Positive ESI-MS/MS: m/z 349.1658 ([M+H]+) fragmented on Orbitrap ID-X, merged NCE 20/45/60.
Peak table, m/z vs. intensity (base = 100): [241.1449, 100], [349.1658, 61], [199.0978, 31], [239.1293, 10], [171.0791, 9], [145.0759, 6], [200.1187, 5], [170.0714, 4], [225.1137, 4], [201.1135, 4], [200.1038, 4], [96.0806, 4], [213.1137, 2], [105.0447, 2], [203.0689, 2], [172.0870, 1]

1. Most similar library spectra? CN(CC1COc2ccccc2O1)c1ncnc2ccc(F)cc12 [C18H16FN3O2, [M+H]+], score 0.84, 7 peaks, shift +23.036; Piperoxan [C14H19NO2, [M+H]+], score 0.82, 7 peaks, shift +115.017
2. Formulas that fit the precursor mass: C16H25FO7 (+0.3 ppm), C20H20N4O2 (-0.3 ppm), C9H25FN6O5S (-1.7 ppm), C13H26F2O8 (-3.0 ppm); 31 CHNOPSFCl formulas within 5 ppm
3. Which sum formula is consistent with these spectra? C20H20N4O2
4. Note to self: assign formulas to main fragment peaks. 241.1449 C14H17N4+; 239.1293 C14H15N4+; 199.0978 C11H11N4+; 171.0791 C10H9N3+; 145.0759 C9H9N2+
5. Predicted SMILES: Cc1cc(N(C)CC2COc3ccccc3O2)nc(-c2cccnc2)n1
